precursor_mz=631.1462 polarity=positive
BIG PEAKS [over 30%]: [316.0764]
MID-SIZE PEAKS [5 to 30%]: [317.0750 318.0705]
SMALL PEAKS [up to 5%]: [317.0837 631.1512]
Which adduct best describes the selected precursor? [2M+H]+
Determine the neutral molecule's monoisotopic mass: 315.0689
Formula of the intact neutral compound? C12H14FN3O4S
Can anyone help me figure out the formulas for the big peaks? 316.0764 C12H15FN3O4S+
Instrument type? Bruker timsTOF Pro 2
Collision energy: 20 eV
Collision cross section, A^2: 214.7
